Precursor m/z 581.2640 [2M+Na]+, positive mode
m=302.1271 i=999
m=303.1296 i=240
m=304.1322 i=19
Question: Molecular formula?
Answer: C17H17N3O
Question: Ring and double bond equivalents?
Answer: 11
Question: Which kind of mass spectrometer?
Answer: Bruker timsTOF Pro 2
Question: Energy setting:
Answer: stepped 20/40/60 eV
Question: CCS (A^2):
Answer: 242.7
